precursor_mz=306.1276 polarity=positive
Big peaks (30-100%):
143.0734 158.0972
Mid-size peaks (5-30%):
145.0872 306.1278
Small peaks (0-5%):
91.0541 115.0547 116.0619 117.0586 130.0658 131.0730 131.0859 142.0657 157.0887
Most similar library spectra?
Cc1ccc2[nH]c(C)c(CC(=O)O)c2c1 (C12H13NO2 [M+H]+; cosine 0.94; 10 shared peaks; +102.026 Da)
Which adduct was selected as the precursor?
[M+H]+
State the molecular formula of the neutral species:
C15H19N3O2S
Fragment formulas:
158.0972 C11H12N+; 157.0887 C11H11N+; 145.0872 C10H11N+; 143.0734 C10H9N+; 115.0547 C9H7+
Substructures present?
nitrile, sulfonamide, benzene ring, indole
Give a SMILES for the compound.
Cc1cccc2c(CCNS(=O)(=O)CCCC#N)c[nH]c12
Which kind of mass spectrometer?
Bruker timsTOF Pro 2
CE:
20/40/60 eV combined
CCS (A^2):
162.6
